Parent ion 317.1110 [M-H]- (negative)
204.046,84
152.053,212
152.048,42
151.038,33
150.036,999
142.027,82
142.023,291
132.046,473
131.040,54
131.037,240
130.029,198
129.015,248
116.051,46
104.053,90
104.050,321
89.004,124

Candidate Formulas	C17H16F2N2O2 (+0.9 ppm), C7H14F4N8O2 (+2.2 ppm), C10H23ClN2O7 (-3.5 ppm), C15H24ClO3P (+9.8 ppm), C9H17F3N4O5 (+10.0 ppm); 57 CHNOPSFCl formulas within 10 ppm
Formula	C17H16F2N2O2
Fragments	150.036 C8H5FNO-; 132.046 C8H6NO-; 116.051 C8H6N-; 104.050 C7H6N-
Smiles	O=C(NCCc1c(F)cc(O)cc1F)C1CC1c1cccnc1
Name	rac-(1R,2R)-N-[2-(2,6-difluoro-4-hydroxyphenyl)ethyl]-2-(pyridin-3-yl)cyclopropane-1-carboxamide
Instrument	Bruker timsTOF Pro 2
Collision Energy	60 eV
Ccs	168.9
